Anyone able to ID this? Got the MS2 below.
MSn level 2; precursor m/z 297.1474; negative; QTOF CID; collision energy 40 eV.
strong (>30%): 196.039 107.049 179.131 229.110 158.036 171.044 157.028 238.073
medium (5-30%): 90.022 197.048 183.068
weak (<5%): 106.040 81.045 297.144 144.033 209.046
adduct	[M-H]-
fragments	229.110 C12H13N4O-, 179.131 C9H15N4-, 158.036 C8H4N3O-
formula	C15H18N6O
groups	amide, tertiary amine, nitrile, piperazine, imidazole
smiles	C(#N)c1cc(C(=O)N2CCN(CC)C(c3ncc[nH]3)C2)c[nH]1
